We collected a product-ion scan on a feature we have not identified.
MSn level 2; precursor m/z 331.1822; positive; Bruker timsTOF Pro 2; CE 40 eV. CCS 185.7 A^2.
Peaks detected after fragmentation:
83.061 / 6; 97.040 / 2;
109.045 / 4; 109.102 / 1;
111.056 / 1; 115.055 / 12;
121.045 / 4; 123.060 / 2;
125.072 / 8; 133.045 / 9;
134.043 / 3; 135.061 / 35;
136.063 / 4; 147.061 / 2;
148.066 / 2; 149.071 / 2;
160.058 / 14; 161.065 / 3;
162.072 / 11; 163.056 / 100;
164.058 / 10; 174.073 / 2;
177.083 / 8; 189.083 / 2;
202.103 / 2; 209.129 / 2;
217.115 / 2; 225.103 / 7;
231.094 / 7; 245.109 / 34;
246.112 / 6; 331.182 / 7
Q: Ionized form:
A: [M+H]+
Q: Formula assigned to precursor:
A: C19H24FN2O2+
Q: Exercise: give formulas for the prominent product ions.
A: 245.109 C14H14FN2O+, 177.083 C10H10FN2+, 135.061 C9H8F+, 133.045 C9H6F+, 115.055 C9H7+
Q: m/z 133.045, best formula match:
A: C9H6F+
Q: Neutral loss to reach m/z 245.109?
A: C5H10O
Q: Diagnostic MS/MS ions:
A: 109.045 = fluorobenzyl
Q: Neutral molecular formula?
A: C19H23FN2O2
Q: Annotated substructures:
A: benzene ring, aryl fluoride
Q: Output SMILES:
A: CC(=Cc1nnc(C2CCOC2C(C)(C)C)o1)c1ccccc1F
